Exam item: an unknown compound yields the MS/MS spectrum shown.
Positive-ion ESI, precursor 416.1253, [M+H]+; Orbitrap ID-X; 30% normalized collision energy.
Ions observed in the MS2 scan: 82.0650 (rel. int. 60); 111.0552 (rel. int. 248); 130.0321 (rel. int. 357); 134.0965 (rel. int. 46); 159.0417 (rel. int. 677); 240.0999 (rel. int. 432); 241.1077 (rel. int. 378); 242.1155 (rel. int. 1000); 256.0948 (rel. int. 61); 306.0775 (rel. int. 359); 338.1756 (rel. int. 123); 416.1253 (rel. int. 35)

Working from [M+H]+: M = 416.1253 - 1.0073 = 415.1180 Da.
Elemental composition C18H20F3N3O3S (+0.7 ppm, RDBE 9), picked from 97 formulas within 5 ppm.
Formulas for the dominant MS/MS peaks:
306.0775 C13H15F3NO2S+, loss of C5H6N2O
159.0417 C8H6F3+, loss of C10H15N3O3S
130.0321 C5H8NOS+, loss of C13H13F3N2O2
111.0552 C5H7N2O+, loss of C13H14F3NO2S
82.0650 C5H8N+, loss of C13H13F3N2O3S
With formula C18H20F3N3O3S, the structure that explains the spectrum is Cc1ccc(OCC2CCN(S(=O)(=O)Cc3cccc(C(F)(F)F)c3)C2)nn1.
